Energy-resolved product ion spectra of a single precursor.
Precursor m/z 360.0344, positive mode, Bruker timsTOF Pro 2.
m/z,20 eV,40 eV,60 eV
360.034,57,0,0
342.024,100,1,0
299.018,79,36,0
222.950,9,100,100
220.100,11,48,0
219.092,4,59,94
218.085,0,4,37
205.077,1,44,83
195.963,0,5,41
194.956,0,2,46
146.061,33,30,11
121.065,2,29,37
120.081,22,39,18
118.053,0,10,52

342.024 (C16H13BrN3O+) rules the low-energy spectrum, and 222.950 (C8H4BrN2O+) rules the high-energy one.
Adduct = [M+H]+
Formula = C16H14BrN3O2
Smiles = O=C(NCc1cccc(CO)c1)c1c[nH]c2ncc(Br)cc12
